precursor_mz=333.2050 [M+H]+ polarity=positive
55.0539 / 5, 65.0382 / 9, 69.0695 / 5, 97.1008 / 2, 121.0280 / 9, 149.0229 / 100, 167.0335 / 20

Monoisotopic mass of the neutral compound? 332.1988
Predicted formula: C20H28O4
Assign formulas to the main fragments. 167.0335 C8H7O4+; 149.0229 C8H5O3+; 121.0280 C7H5O2+; 65.0382 C5H5+; 55.0539 C4H7+
Note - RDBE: 7
What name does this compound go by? 2-{[1-(4-butylcyclohexyl)ethoxy]carbonyl}benzoic acid
Proposed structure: C(=O)(OC(C)C1CCC(CCCC)CC1)c1ccccc1C(=O)O
MS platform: Orbitrap ID-X
Which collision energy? merged NCE 20/30/60
